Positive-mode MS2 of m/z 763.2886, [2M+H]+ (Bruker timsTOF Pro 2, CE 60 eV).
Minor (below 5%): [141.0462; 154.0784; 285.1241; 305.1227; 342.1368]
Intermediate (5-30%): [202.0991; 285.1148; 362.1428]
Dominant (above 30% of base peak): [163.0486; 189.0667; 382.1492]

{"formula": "C17H18F3N5O2", "fragments": "362.1428 C17H18F2N5O2+", "rdbe": "10", "smiles": "CCn1c(=O)[nH]c2cc(C(=O)N(C)Cc3cn(C)nc3C(F)(F)F)ccc21"}
